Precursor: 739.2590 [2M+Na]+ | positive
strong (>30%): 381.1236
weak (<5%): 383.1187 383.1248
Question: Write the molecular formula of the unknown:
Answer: C19H22N2O3S
Question: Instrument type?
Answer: Bruker timsTOF Pro 2
Question: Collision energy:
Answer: 20 eV
Question: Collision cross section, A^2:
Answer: 208.7
